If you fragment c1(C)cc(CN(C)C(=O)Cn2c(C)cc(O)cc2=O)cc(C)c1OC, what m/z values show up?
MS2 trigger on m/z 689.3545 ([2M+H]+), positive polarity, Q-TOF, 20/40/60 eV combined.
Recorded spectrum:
138.055:7[C7H8NO2+] 149.097:59[C10H13O+] 166.050:100[C8H8NO3+] 180.139:31[C11H18NO+] 345.181:43[C19H25N2O4+]
